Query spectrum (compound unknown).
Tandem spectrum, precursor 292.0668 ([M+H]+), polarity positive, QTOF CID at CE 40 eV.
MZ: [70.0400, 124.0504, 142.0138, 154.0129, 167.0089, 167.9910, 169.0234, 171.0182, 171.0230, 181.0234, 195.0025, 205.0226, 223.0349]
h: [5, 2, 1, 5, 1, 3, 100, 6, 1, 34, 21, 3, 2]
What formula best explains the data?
C12H10FN5OS
What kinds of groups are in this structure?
amide; benzene ring; thiazole; aryl fluoride
Report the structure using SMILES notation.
O=C(CCn1cncn1)Nc1nc2ccc(F)cc2s1
